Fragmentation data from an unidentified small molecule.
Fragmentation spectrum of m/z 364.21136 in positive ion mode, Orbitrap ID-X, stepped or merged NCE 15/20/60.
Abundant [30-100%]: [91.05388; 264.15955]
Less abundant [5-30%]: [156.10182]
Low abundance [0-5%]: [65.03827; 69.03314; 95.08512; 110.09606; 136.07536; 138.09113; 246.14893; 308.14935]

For [M+H]+ the neutral molecule weighs 364.21136 - 1.0073 = 363.2041.
Only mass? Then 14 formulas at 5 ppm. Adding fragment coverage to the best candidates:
C20H29NO5 -1.3 ppm, 100%
C14H30N5O4P +1.5 ppm, 100%
C13H29N7O3S -3.2 ppm, 100%
Tied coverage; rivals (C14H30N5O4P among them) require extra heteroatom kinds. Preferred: C20H29NO5, -1.3 ppm, RDBE 7.
Fragment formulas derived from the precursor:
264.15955 C15H22NO3+, loss of C5H8O2 (Boc group as isobutene + CO2)
156.10182 C8H14NO2+, loss of C12H16O3
138.09113 C8H12NO+, loss of C12H18O4
110.09606 C7H12N+, loss of C13H18O5
91.05388 C7H7+, loss of C13H23NO5; benzyl/tropylium
Matched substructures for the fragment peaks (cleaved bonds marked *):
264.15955 *N1CCCC1C(O)C(C)C(=O)OCc1ccccc1
91.05388 *Cc1ccccc1
Candidate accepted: C(=O)(OC(C)(C)C)N1CCCC1C(O)C(C)C(=O)OCc1ccccc1, C20H29NO5.
